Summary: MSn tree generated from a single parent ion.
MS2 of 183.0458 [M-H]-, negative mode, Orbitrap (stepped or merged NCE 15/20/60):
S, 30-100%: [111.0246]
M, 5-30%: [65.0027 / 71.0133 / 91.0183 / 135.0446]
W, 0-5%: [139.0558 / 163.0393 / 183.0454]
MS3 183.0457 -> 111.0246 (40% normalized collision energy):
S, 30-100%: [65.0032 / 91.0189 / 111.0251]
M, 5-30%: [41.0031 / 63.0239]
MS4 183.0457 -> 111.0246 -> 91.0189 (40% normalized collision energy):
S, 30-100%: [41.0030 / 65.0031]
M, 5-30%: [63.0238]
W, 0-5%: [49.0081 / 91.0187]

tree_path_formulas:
C9H8FO3- -(C3H4O2)-> C6H4FO- -(FH)-> C6H3O-
{"formula": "C9H9FO3", "smiles": "c1ccc(OC(C)C(=O)O)c(F)c1", "name": "2-(2-fluorophenoxy)propanoic acid"}
